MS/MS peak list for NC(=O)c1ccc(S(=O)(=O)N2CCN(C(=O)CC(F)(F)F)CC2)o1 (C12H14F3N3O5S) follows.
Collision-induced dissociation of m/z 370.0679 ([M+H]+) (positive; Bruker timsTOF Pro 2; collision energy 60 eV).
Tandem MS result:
> 30 %: m/z 95.0132, 180.0633, 233.0907
5–30 %: m/z 83.0606, 85.0757, 108.0691, 111.0059, 123.0921
CCS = 167.6
